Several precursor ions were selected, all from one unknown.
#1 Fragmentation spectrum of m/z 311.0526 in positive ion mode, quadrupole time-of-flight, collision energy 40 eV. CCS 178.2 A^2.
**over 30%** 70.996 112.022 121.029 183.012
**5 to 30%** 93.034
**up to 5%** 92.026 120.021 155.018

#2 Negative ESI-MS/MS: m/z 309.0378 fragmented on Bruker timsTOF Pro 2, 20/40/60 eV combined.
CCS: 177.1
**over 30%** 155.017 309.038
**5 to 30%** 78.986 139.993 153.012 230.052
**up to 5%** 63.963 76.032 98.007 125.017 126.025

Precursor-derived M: 310.0453 from 311.0526 as [M+H]+; 310.0451 from 309.0378 as [M-H]-.
formula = C13H14N2O3S2
fragments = from the [M+H]+ precursor, 183.012 C8H7O3S+; 112.022 C5H6NS+
smiles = c1cc(C(=O)NCc2csc(C)n2)ccc1S(C)(=O)=O
